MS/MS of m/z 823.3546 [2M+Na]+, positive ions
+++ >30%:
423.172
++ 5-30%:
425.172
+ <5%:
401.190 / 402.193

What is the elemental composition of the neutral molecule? C22H28N2O3S. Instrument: Bruker timsTOF Pro 2. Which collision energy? 60 eV. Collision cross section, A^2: 271.0.
